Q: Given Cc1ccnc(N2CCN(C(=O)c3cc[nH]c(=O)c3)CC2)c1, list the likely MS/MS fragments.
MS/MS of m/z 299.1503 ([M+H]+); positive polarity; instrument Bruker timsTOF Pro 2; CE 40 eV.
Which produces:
M/Z:
66.035 92.050 94.029 109.077 121.077 122.024 133.077 135.092 161.108 165.066 176.119 178.135 256.109 299.151
rel. int.:
6 10 56 13 5 100 9 71 5 32 7 7 5 6
ann:
[C4H4N+] [C6H6N+] [C5H4NO+] [C6H9N2+] [C7H9N2+] [C6H4NO2+] [C8H9N2+] [C8H11N2+] [C10H13N2+] [C8H9N2O2+] [C10H14N3+] [C10H16N3+] [C14H14N3O2+] [C16H19N4O2+]
